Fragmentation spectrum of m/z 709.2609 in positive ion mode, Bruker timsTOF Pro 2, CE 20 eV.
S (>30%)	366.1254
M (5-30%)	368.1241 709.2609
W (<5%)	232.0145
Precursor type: [2M+Na]+
Proposed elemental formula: C18H21N3O2S
Anyone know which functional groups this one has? ester; pyrazole; thiazole
SMILES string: Cn1cc(-c2nc(C(=O)OCC3=CCC4CC3C4(C)C)cs2)cn1
